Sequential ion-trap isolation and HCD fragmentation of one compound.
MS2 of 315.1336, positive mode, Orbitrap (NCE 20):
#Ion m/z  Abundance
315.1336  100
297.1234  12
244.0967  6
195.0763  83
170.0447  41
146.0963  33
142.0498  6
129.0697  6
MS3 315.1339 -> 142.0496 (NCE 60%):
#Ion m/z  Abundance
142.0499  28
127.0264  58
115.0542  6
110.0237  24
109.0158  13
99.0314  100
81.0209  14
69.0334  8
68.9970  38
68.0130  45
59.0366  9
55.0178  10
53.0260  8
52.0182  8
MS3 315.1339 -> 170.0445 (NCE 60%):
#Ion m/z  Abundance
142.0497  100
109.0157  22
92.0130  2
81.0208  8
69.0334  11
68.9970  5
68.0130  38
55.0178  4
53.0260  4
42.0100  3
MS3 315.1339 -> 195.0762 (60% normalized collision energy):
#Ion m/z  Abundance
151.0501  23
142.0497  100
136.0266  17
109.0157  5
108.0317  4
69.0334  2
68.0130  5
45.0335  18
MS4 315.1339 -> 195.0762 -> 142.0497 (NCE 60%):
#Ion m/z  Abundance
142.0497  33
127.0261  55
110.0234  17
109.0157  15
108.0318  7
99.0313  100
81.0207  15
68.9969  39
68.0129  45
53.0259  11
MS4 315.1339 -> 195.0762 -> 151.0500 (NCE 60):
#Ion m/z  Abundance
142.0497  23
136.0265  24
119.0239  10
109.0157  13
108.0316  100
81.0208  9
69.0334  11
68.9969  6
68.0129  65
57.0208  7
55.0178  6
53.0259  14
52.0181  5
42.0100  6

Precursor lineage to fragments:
C17H19N2O4+ -(C8H8O)-> C9H11N2O3+ -(C3H3N)-> C6H8NO3+
C17H19N2O4+ -(C8H8O)-> C9H11N2O3+ -(C2H4O)-> C7H7N2O2+
1. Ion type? [M+H]+
2. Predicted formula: C17H18N2O4
3. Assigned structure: COc1c[nH]c(C(=O)N2CCOC(c3ccccc3)C2)cc1=O
